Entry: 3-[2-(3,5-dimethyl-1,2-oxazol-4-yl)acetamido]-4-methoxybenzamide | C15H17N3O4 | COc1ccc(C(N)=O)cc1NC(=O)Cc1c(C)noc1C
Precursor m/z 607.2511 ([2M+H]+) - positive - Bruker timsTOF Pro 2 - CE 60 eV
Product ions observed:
110.060 8.6 "C6H8NO+", 124.076 7.6 "C7H10NO+", 152.071 2.6 "C8H10NO2+", 167.082 6.3 "C8H11N2O2+", 176.035 7.8 "C9H6NO3+", 227.082 2.0 "C13H11N2O2+", 287.103 100.0 "C15H15N2O4+"
Ion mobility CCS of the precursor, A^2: 238.1
